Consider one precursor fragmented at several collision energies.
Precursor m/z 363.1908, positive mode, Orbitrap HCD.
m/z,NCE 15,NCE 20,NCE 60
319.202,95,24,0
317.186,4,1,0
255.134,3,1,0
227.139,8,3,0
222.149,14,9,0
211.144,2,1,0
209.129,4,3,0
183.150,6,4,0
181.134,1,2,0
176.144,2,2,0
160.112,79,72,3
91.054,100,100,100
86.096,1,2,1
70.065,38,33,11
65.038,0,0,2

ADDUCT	[M+H]+
FRAGMENTS	319.202 C18H27N2O3+, 160.112 C11H14N+, 91.054 C7H7+, 70.065 C4H8N+
FORMULA	C19H26N2O5
SMILES	C(=O)(OCc1ccccc1)N1CCCC1C(=O)NC(CC(C)C)C(=O)O
NAME	Prolylleucine
